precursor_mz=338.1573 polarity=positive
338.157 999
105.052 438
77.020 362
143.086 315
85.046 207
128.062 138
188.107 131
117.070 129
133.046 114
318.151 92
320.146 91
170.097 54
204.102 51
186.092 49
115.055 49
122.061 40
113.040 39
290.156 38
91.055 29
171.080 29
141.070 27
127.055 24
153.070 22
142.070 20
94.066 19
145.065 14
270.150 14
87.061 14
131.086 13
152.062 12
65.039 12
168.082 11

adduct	[M+H]+
formula	C18H21F2NO3
fragments	143.086 C11H11+; 128.062 C10H8+; 105.052 C5H7F2+; 85.046 C5H6F+; 77.020 C3H3F2+
smiles	CC1(C(=O)N2CCC(c3ccccc3C(=O)O)CC2)CC(F)(F)C1
name	2-[1-(3,3-difluoro-1-methylcyclobutanecarbonyl)piperidin-4-yl]benzoic acid
instrument	Bruker timsTOF Pro 2
collision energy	20/40/60 eV combined
ccs	177.6
